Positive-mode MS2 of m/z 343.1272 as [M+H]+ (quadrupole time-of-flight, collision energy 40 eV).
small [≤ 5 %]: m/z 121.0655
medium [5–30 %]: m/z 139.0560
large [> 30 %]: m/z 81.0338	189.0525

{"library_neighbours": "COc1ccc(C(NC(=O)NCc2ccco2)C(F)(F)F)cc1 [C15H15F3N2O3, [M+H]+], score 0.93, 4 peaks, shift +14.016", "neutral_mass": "342.1191", "candidate_formulas": "C16H17F3N2O3 (+2.3 ppm), C22H18N2S (+2.5 ppm), C12H24Cl2N4O3 (-7.7 ppm); 76 CHNOPSFCl formulas within 10 ppm", "formula": "C16H17F3N2O3", "precursor_ion": "C16H18F3N2O3+", "fragments": "189.0525 C9H8F3O+, 81.0338 C5H5O+", "rdbe": "8", "smiles": "COc1ccc(C(NC(=O)N(C)Cc2ccco2)C(F)(F)F)cc1"}
